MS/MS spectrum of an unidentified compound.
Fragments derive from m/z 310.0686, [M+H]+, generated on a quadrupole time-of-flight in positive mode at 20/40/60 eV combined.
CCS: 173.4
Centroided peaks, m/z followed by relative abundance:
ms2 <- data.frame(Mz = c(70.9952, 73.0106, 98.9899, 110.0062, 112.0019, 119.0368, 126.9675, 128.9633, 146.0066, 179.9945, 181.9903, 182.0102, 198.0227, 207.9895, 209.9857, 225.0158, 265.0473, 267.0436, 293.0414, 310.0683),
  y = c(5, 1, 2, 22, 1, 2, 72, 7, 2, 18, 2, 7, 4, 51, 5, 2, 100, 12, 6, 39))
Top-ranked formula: C13H15N3O2S2. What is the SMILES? Cc1nc(-c2ccsc2)sc1C(=O)NC(C)(C)C(N)=O. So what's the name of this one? 2-methyl-2-{[4-methyl-2-(thiophen-3-yl)-1,3-thiazol-5-yl]formamido}propanamide.
